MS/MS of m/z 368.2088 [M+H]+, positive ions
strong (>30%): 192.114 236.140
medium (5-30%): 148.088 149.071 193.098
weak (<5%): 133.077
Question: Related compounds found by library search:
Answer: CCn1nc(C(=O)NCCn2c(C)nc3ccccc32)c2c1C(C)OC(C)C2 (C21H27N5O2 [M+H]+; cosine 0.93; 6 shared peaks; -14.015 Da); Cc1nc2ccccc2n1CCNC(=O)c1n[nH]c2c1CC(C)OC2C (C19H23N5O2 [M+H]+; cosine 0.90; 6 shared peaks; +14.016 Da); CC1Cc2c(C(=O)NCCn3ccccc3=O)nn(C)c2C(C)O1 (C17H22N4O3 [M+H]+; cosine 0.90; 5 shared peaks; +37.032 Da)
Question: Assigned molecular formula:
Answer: C20H25N5O2
Question: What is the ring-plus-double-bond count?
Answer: 11
Question: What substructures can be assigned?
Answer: amide; benzene ring; imidazole; pyrazole
Question: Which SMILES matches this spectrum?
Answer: Cc1nc2ccccc2n1CCNC(=O)c1nn(C)c2c1CC(C)OC2C
Question: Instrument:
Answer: Bruker timsTOF Pro 2
Question: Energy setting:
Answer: 40 eV
Question: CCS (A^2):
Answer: 187.0
